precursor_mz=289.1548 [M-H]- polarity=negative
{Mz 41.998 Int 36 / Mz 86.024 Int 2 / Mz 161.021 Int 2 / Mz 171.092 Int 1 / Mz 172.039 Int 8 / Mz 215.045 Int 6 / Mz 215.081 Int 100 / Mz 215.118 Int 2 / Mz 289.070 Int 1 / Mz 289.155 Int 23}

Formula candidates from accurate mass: C10H23N6O2P (+0.2 ppm), C11H22F4N2O2 (+1.2 ppm), C16H25ClF2 (+2.7 ppm), C16H22N2O3 (-3.3 ppm); 7 CHNOPSFCl formulas within 5 ppm. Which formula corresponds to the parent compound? C16H22N2O3. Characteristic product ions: 41.998 = cyanate. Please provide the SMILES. CC(C)(C)OC(=O)NC(CO)Cc1c[nH]c2ccccc12. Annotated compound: Boc-d-tryptophanol. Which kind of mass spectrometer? Orbitrap ID-X. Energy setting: 20% (normalized).
